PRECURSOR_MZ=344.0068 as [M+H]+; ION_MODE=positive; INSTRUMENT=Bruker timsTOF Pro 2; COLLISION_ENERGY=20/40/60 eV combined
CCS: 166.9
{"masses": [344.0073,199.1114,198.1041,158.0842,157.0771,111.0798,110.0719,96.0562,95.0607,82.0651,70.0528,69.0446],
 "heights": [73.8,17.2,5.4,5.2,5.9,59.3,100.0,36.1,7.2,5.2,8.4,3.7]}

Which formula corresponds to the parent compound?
C12H14BrN3O2S
What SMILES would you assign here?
Cc1ccc(Br)c(S(=O)(=O)Nc2[nH]nc(C)c2C)c1
